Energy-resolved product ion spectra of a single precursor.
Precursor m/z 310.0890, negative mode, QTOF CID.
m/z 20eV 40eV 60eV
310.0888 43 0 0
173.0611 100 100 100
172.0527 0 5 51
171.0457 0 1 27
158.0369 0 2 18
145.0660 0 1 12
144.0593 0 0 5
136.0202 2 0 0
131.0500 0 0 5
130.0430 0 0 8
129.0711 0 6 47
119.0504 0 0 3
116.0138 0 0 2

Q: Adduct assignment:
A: [M-H]-
Q: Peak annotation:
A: 173.0611 C11H9O2-; 172.0527 C11H8O2-; 158.0369 C10H6O2-; 145.0660 C10H9O-; 129.0711 C10H9-
Q: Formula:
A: C18H14FNO3
Q: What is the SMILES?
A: Cc1ccc2c(=O)cc(C(=O)Nc3ccc(F)cc3)oc2c1C
